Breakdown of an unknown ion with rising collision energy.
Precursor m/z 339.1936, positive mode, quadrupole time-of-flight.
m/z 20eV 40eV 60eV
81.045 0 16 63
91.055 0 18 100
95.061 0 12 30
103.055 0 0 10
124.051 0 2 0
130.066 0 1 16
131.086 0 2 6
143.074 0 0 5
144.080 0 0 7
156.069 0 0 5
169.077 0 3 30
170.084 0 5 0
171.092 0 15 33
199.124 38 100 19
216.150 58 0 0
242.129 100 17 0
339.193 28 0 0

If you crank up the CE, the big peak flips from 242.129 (C14H16N3O+) to 91.055 (C7H7+).
{"adduct": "[M+H]+", "formula": "C18H22N6O", "name": "1-{[1-(3-phenylpropyl)-1H-imidazol-2-yl]methyl}-3-[(1H-pyrazol-3-yl)methyl]urea", "smiles": "O=C(NCc1cc[nH]n1)NCc1nccn1CCCc1ccccc1"}
